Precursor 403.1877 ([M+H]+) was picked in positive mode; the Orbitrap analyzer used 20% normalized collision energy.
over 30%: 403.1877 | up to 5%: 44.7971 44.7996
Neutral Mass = 402.1804
Formula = C22H22N6O2
